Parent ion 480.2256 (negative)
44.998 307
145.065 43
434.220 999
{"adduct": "[M+HCOO]-", "candidate_formulas": "C24H29N5O3 (+0.8 ppm), C17H35ClN7O2P (-1.0 ppm), C22H34N3O4P (-3.0 ppm), C18H30N9O2P (+3.2 ppm), C24H32ClF2N3 (+4.9 ppm); 49 CHNOPSFCl formulas within 5 ppm", "formula": "C24H29N5O3", "fragments": "434.220 C24H28N5O3-; 145.065 C10H9O-", "smiles": "o1cc(C(=O)NC2CCCN(c3cc(N4CCOCC4)ncn3)C2)c2cc(CC)ccc12", "instrument": "Orbitrap ID-X", "collision_energy": "NCE 20"}
